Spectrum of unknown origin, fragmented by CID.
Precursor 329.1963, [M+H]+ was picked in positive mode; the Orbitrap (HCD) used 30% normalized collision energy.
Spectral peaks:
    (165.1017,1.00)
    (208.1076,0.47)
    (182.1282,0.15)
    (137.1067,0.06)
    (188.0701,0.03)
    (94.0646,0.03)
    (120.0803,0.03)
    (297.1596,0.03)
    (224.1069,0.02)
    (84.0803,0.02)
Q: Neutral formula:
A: C18H24N4O2
Q: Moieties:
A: aniline nitrogen; urea; benzene ring; piperidine
Q: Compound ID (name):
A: 4-(5-AMINO-4-METHYL-1,2-OXAZOL-3-YL)-N-(2-PHENYLETHYL)PIPERIDINE-1-CARBOXAMIDE
Q: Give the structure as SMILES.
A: Cc1c(C2CCN(C(=O)NCCc3ccccc3)CC2)noc1N
